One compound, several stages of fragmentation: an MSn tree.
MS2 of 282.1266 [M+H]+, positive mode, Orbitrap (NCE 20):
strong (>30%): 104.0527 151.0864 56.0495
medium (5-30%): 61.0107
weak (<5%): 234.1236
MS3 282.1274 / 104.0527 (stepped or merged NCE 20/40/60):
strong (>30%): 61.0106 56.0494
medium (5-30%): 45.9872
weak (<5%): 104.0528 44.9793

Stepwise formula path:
C13H20N3O2S+, minus C9H10N2O2 gives C4H10NS+
Anyone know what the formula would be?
C13H19N3O2S
Predicted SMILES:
CNC(=O)c1cccc(NC(=O)C(N)CCSC)c1
